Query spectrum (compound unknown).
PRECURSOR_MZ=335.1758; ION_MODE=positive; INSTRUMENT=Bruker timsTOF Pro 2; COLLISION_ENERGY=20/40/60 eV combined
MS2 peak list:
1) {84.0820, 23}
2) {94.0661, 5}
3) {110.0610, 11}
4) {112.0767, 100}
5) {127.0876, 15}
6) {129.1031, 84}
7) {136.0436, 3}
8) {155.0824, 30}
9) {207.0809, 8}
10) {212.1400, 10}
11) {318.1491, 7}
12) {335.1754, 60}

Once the [M+H]+ adduct is accounted for, M = 335.1758 - 1.0073 = 334.1685 Da.
Elemental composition C13H26N4O4S (+3.1 ppm, RDBE 3), picked from 40 formulas within 10 ppm.
Identify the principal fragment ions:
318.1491 C13H24N3O4S+, loss of ammonia (H3N)
212.1400 C10H18N3O2+, loss of C3H9NO2S
207.0809 C7H15N2O3S+, loss of C6H12N2O
155.0824 C7H11N2O2+, loss of C6H16N2O2S
129.1031 C6H13N2O+, loss of C7H14N2O3S
127.0876 C6H11N2O+, loss of C7H16N2O3S
112.0767 C6H10NO+, loss of C7H17N3O3S
110.0610 C6H8NO+, loss of C7H19N3O3S
84.0820 C5H10N+, loss of C8H17N3O4S; tetrahydropyridinium (piperidine type)
Annotation: CCN(CCCNC(=O)N1CCC(C(N)=O)CC1)S(C)(=O)=O, C13H26N4O4S
